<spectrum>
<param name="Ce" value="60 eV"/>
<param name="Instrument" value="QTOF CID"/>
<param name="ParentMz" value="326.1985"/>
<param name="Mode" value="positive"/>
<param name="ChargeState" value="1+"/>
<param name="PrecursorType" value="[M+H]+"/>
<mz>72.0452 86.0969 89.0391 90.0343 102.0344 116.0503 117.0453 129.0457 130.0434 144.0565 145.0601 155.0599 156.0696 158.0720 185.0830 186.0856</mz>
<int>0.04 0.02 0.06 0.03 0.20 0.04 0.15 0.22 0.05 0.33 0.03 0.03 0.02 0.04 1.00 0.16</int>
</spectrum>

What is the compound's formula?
C18H23N5O
Output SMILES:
c1(-c2cccc(C#N)c2)nnc(C)n1C(C)C(=O)NC(C)(C)CC
